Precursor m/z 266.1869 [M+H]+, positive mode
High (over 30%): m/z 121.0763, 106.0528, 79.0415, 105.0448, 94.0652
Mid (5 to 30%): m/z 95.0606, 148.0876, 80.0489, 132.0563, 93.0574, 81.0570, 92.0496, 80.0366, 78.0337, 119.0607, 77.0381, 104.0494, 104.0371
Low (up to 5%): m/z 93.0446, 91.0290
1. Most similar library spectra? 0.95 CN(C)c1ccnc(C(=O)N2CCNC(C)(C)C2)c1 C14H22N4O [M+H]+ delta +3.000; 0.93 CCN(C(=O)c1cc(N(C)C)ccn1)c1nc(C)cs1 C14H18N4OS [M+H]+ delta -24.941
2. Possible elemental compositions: C7H23N9S (-0.3 ppm), C14H23N3O2 (+2.2 ppm), C13H28ClNO2 (-4.7 ppm), C9H24ClN7 (+5.5 ppm); 7 CHNOPSFCl formulas within 10 ppm
3. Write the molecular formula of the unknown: C14H23N3O2
4. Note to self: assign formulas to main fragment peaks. 121.0763 C7H9N2+; 106.0528 C6H6N2+; 105.0448 C6H5N2+; 94.0652 C6H8N+; 79.0415 C5H5N+
5. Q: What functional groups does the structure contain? amide, alcohol, pyridine
6. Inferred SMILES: n1ccc(N(C)C)cc1C(=O)NC(CO)CC(C)C
7. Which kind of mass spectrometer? Bruker timsTOF Pro 2
8. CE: 60 eV
9. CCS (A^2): 168.6
